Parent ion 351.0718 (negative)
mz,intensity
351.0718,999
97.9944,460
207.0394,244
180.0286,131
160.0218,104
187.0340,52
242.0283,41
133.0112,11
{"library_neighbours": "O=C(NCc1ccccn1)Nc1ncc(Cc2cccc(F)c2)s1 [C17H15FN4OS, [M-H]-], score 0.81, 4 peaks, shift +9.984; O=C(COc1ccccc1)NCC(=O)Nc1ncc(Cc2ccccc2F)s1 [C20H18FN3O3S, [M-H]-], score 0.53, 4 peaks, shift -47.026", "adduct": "[M-H]-", "neutral_mass": "352.0794", "formula": "C18H13FN4OS", "groups": "benzene ring, pyridine, thiazole, aryl fluoride", "smiles": "O=C(N=c1sccn1Cc1ccccc1F)c1c[nH]c2ncccc12", "name": "N-{3-[(2-fluorophenyl)methyl]-2,3-dihydro-1,3-thiazol-2-ylidene}-1H-pyrrolo[2,3-b]pyridine-3-carboxamide", "instrument": "Bruker timsTOF Pro 2", "collision_energy": "stepped 20/40/60 eV", "ccs": "184.2"}
